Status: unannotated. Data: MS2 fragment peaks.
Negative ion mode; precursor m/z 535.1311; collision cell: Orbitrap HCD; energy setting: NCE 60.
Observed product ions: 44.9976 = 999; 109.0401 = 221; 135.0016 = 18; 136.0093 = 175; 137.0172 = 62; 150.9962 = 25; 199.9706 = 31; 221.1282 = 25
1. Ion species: [M+HCOO]-
2. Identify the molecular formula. C22H26N4O5S2
3. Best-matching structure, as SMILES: Cc1ccc(CNC(=O)C2CCN(S(=O)(=O)c3cc(-c4noc(C5CC5)n4)sc3C)CC2)o1
